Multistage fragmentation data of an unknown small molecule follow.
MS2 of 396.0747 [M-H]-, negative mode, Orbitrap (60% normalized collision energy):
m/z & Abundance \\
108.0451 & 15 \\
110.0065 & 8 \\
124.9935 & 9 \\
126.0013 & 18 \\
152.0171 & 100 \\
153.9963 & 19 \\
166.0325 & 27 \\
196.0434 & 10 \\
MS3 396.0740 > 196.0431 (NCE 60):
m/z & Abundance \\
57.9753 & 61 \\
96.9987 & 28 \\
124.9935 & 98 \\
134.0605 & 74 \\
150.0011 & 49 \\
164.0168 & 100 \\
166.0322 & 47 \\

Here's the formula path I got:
C17H18NO8S- -(C8H8O6)-> C9H10NO2S-
Molecular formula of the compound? C17H19NO8S
Class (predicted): Organic acids and derivatives > Carboxylic acids and derivatives > Amino acids, peptides, and analogues
Canonical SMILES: Cc1oc(=O)oc1COC(=O)C1=C(C2CCCO2)SC2C(C(C)O)C(=O)N12
Any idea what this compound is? Faropenem daloxate
